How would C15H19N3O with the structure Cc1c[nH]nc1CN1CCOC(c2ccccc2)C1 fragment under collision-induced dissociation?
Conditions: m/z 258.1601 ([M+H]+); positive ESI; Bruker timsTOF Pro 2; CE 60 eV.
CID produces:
large [>30%]: 95.0610
medium [5-30%]: 130.0662; 103.0548; 117.0581; 91.0552; 77.0396; 118.0653; 115.0551; 68.0507; 119.0731; 128.0628; 105.0706; 120.0820
small [<5%]: 132.0815; 79.0550; 129.0712; 78.0345; 127.0533
